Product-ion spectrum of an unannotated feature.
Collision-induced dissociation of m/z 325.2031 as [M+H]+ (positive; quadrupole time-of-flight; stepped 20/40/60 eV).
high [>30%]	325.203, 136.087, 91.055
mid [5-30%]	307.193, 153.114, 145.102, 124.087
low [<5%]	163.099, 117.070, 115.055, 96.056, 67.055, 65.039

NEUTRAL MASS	324.1950
PRECURSOR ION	C19H25N4O+
NEUTRAL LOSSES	H2O (water) to 307.193
FORMULA	C19H24N4O
GROUPS	amide; benzene ring
SMILES	O=C(NCCc1nncn1C1CC1)C1(Cc2ccccc2)CCC1
